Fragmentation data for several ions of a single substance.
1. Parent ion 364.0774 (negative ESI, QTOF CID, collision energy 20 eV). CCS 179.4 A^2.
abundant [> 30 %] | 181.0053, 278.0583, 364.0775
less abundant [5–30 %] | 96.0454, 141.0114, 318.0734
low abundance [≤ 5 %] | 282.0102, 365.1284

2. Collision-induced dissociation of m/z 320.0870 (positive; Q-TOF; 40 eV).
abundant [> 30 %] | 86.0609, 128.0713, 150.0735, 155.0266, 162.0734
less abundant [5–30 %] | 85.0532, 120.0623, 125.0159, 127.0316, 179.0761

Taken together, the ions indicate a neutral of 319.0792 from 364.0774 as [M+HCOO]-, 319.0797 from 320.0870 as [M+H]+.
Q: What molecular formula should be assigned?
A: C14H16ClF2NO3
Q: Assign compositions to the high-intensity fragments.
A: from the [M+H]+ precursor, 179.0761 C7H11F2NO2+; 162.0734 C7H10F2NO+; 150.0735 C6H10F2NO+; 128.0713 C6H10NO2+; 86.0609 C4H8NO+
Q: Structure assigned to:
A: 2-(4-chloro-2-methylphenoxy)-1-[3-(difluoromethyl)-3-hydroxypyrrolidin-1-yl]ethan-1-one
Q: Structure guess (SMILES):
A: Cc1cc(Cl)ccc1OCC(=O)N1CCC(O)(C(F)F)C1
